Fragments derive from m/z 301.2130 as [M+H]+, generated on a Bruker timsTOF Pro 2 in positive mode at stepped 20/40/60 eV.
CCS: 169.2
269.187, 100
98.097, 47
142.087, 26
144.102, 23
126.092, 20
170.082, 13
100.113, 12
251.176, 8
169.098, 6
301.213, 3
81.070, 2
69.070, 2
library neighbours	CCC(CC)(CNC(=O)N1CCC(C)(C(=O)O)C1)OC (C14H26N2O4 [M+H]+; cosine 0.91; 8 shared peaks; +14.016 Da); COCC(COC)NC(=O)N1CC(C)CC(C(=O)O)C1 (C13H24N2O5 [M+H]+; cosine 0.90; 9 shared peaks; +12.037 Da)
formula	C15H28N2O4
fragments	269.187 C14H25N2O3+; 251.176 C14H23N2O2+; 170.082 C8H12NO3+; 144.102 C7H14NO2+; 142.087 C7H12NO2+; 126.092 C7H12NO+; 100.113 C6H14N+; 98.097 C6H12N+
groups	carboxylic acid; methoxy; urea; piperidine
smiles	CCC(CC)(CNC(=O)N1CCC(C)C(C(=O)O)C1)OC
